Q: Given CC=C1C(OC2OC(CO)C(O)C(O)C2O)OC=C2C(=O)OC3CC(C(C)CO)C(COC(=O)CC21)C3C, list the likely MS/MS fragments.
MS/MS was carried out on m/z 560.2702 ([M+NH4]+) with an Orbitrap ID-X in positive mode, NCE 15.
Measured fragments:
(95.0856,19); (135.1170,17); (151.0392,24) (C8H7O3+); (151.1119,5); (153.1275,45); (193.0500,12) (C10H9O4+); (211.0606,73) (C10H11O5+); (333.1700,3) (C19H25O5+); (345.1700,10) (C20H25O5+); (363.1806,100) (C20H27O6+); (381.1918,7) (C20H29O7+)
